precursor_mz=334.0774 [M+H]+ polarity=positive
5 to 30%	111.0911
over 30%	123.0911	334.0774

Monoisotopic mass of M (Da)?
333.0703
Formula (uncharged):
C16H16ClN3OS
Precursor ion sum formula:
C16H17ClN3OS+
Q: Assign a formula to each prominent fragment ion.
123.0911 C7H11N2+, 111.0911 C6H11N2+
Total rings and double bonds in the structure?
10
In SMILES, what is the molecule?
Cc1nn(C)c(C)c1CNC(=O)c1sc2ccccc2c1Cl
Instrument:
Orbitrap ID-X
Energy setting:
NCE 20
